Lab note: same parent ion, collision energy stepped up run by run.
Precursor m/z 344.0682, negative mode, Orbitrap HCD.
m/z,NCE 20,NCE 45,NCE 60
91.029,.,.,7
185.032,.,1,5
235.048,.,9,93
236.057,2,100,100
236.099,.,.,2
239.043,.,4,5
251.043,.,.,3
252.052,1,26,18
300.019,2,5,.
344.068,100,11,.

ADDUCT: [M-H]-
FORMULA: C14H14F3N3O2S
SMILES: CN(C)S(=O)(=O)c1ccc(Nc2cccc(C(F)(F)F)c2)nc1
